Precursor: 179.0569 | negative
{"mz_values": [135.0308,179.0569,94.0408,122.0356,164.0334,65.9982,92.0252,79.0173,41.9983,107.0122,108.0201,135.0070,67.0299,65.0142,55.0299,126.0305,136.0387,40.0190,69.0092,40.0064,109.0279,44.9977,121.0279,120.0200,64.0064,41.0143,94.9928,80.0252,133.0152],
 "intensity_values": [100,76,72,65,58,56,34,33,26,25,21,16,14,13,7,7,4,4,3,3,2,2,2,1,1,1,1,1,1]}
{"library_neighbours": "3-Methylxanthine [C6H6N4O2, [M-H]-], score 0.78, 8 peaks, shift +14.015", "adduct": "[M-H]-", "neutral_mass": "180.0647", "formula": "C7H8N4O2", "fragments": "164.0334 C6H4N4O2-, 136.0387 C5H4N4O-, 135.0308 C5H3N4O-, 135.0070 C5HN3O2-, 41.9983 CNO-", "diagnostic_ions": "41.9983 = cyanate", "class": "Organoheterocyclic compounds > Imidazopyrimidines > Purines and purine derivatives", "np_class": "Alkaloids > Pseudoalkaloids", "groups": "imidazole; pyrimidine", "smiles": "Cn1c(=O)c2[nH]cnc2n(C)c1=O", "name": "theophylline", "reported_from": "Paullinia cupana, Ilex paraguariensis, Theobroma cacao, Camellia sinensis, among others", "instrument": "Orbitrap ID-X, MSn scans merged into one pseudo-MS2", "collision_energy": "stepped or merged NCE 20/40/45/60"}
